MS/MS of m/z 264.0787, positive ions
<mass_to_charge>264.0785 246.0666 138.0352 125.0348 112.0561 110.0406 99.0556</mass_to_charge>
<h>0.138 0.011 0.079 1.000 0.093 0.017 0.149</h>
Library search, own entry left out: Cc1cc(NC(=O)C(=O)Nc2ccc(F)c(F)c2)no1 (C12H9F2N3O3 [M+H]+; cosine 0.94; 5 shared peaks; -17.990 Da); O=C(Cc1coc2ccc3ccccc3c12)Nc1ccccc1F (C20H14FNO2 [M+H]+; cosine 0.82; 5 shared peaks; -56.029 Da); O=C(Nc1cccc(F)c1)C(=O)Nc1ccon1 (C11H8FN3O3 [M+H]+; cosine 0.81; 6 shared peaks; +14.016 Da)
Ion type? [M+H]+
Possible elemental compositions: C9H11F2N3O4 (-1.3 ppm), C12H10FN3O3 (+3.1 ppm), C9H15Cl2N5 (+3.7 ppm), C7H16F3N3S2 (-8.9 ppm); 30 CHNOPSFCl formulas within 10 ppm
From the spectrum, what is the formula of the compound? C12H10FN3O3
Which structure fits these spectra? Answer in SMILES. Cc1conc1NC(=O)C(=O)Nc1cccc(F)c1
Which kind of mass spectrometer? Bruker timsTOF Pro 2
CE: 20 eV
Collision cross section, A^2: 160.0
